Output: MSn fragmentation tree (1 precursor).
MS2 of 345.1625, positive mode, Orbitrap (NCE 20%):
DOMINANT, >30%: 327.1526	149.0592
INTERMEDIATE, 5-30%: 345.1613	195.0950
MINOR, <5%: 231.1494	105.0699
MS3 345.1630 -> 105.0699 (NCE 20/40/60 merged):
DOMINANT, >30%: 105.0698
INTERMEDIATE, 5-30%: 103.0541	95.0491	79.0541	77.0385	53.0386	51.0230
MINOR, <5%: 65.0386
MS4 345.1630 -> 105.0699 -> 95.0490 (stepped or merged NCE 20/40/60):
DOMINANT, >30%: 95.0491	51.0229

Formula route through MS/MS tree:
C19H25N2O2S+ -(C11H16N2O2S)-> C8H9+
{"adduct": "[M+H]+", "formula": "C19H24N2O2S", "smiles": "C1CN(C(=O)Cc2cccc(C)c2)CCN1CC(O)c1cccs1"}
